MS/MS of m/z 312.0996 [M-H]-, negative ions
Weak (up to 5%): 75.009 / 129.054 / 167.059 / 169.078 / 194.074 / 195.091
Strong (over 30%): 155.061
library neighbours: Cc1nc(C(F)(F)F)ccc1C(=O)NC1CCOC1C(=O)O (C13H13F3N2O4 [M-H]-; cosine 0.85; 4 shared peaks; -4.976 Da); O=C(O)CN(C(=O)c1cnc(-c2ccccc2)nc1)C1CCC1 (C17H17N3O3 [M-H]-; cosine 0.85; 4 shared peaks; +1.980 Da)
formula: C16H15N3O4
rdbe: 11
groups: carboxylic acid; amide; benzene ring; pyrimidine
smiles: O=C(NC1CCOC1C(=O)O)c1cnc(-c2ccccc2)nc1
instrument: Bruker timsTOF Pro 2
collision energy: 60 eV
ccs: 178.1
